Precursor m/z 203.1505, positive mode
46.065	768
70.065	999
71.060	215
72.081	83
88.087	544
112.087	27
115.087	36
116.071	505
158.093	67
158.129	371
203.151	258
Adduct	[M+H]+
Neutral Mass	202.1430
Candidate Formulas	C8H18N4O2 (+1.2 ppm)
Formula	C8H18N4O2
Fragments	158.129 C7H16N3O+; 158.093 C6H12N3O2+; 116.071 C5H10NO2+; 88.087 C3H10N3+; 72.081 C4H10N+; 71.060 C3H7N2+; 70.065 C4H8N+; 46.065 C2H8N+
Class	Organic acids and derivatives > Carboxylic acids and derivatives > Amino acids, peptides, and analogues
Np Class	Amino acids and Peptides / Small peptides
Smiles	CN(C)C(N)=NCCCC(N)C(=O)O
Name	(2S)-2-amino-5-[(N,N-dimethylcarbamimidoyl)amino]pentanoic acid
Instrument	Orbitrap ID-X
Collision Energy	NCE 30
